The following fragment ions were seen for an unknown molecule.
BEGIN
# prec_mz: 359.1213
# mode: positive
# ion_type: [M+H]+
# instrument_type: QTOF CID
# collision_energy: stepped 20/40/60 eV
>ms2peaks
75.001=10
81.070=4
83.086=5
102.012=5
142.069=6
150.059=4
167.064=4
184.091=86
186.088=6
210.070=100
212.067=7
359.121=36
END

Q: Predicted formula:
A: C14H22N4O3S2
Q: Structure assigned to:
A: 3-(5-cyclohexyl-1,3,4-thiadiazol-2-yl)-1-(1,1-dioxo-1lambda6-thian-4-yl)urea
Q: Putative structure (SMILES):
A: O=C(Nc1nnc(C2CCCCC2)s1)NC1CCS(=O)(=O)CC1
